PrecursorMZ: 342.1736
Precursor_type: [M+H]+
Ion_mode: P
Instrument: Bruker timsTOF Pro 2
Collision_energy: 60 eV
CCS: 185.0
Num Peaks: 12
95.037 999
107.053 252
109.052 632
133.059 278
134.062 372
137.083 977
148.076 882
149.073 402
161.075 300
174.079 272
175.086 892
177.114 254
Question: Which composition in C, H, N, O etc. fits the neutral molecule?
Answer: C18H20FN5O
Question: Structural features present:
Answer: benzene ring; morpholine; pyrimidine; aryl fluoride
Question: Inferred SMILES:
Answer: c1cc(F)ccc1C1CN(c2cc(CCC)nc3ncnn23)CCO1
Question: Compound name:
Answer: 2-(4-fluorophenyl)-4-{5-propyl-[1,2,4]triazolo[1,5-a]pyrimidin-7-yl}morpholine
